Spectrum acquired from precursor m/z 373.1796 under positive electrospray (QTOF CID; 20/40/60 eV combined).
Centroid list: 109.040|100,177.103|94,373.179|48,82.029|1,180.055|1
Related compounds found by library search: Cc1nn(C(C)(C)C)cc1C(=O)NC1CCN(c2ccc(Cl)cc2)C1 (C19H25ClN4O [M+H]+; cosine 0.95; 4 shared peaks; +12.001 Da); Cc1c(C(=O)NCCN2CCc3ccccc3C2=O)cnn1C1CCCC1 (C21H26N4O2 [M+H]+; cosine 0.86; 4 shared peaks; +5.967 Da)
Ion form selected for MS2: [M+H]+
Possible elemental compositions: C16H34FO2PS2 (+0.4 ppm), C17H26ClFN4O2 (-1.4 ppm), C20H25ClN4O (+1.7 ppm), C20H27F3OS (-3.1 ppm), C13H19F3N10 (-6.2 ppm); 80 CHNOPSFCl formulas within 10 ppm
Anyone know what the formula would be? C20H25ClN4O
Which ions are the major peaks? 109.040 C5H5N2O+
Canonical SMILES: Cc1c(C(=O)NC2CCN(c3ccc(Cl)cc3)C2)cnn1C1CCCC1
